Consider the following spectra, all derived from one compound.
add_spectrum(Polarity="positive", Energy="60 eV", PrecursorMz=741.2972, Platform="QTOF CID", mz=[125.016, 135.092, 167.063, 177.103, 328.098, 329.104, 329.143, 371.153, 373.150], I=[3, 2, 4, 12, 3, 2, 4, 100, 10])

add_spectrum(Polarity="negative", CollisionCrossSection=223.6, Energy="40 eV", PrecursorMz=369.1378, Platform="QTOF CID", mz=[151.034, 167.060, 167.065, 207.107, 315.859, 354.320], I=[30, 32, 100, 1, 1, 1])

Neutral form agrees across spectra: 370.1450 from 741.2972 as [2M+H]+; 370.1451 from 369.1378 as [M-H]-.
FORMULA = C21H23ClN2O2
FRAGMENTS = from the [2M+H]+ precursor, 371.153 C21H24ClN2O2+, 177.103 C10H13N2O+, 167.063 C10H12Cl+, 125.016 C7H6Cl+
NAME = N-(1-acetyl-2,3-dihydro-1H-indol-5-yl)-2-(4-chlorophenyl)-3-methylbutanamide
SMILES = CC(=O)N1CCc2cc(NC(=O)C(c3ccc(Cl)cc3)C(C)C)ccc21
